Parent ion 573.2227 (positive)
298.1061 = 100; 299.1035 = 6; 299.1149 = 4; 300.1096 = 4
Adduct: [2M+Na]+
Formula: C15H17NO4
Fragments: 298.1061 C15H17NNaO4+
Instrument: Bruker timsTOF Pro 2
Collision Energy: 20 eV
Ccs: 238.7
